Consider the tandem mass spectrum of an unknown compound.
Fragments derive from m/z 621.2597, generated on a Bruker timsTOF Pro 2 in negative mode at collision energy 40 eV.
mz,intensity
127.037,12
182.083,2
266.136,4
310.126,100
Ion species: [2M-H]-. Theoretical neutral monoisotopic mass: 311.1333. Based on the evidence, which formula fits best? C16H19F2NO3. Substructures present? carboxylic acid, amide, benzene ring, piperidine, aryl fluoride. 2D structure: Cc1cc(F)c(C(=O)N2CCCCC2CCC(=O)O)cc1F.
